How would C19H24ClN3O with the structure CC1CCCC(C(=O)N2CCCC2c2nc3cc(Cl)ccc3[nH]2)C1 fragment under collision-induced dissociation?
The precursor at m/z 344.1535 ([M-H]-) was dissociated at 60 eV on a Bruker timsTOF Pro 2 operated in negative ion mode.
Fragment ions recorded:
220.0653 / 86; 218.0490 / 10; 203.0371 / 7; 192.0338 / 99; 191.0385 / 85; 176.0021 / 87; 165.0227 / 29; 164.0127 / 4; 155.0614 / 59; 151.0069 / 100; 129.0462 / 16; 115.0302 / 19
